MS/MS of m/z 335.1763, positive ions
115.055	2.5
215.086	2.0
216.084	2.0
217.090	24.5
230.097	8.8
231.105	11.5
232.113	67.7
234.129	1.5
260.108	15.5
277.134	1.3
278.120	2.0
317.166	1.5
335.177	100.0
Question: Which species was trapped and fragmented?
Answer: [M+H]+
Question: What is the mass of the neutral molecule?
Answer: 334.1681
Question: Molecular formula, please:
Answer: C21H22N2O2
Question: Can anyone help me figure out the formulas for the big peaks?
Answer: 260.108 C18H14NO+, 232.113 C17H14N+, 217.090 C16H11N+
Question: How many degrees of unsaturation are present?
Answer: 12
Question: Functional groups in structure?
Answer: amide; alcohol; benzene ring; pyridine
Question: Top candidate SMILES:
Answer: C(O)C(C)NC(=O)Cc1c(C)nc2ccccc2c1-c1ccccc1
Question: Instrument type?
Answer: Bruker timsTOF Pro 2
Question: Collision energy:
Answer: stepped 20/40/60 eV
Question: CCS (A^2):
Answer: 182.0
